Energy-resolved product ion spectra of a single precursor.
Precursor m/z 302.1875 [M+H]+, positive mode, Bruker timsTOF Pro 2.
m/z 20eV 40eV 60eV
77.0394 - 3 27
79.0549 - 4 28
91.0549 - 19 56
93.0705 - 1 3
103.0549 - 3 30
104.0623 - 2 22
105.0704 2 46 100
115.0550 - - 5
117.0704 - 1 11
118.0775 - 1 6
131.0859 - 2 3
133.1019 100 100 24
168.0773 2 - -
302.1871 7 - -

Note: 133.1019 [C10H13+] is the top peak at low CE, replaced by 105.0704 [C8H9+] once the energy is high.
Fragments: 133.1019 C10H13+, 117.0704 C9H9+, 105.0704 C8H9+, 104.0623 C8H8+, 103.0549 C8H7+, 91.0549 C7H7+, 79.0549 C6H7+, 77.0394 C6H5+
Formula: C17H23N3O2
Smiles: C1CN(Cc2cccc(CCC)c2)CC2CNC(=O)C(=O)N12
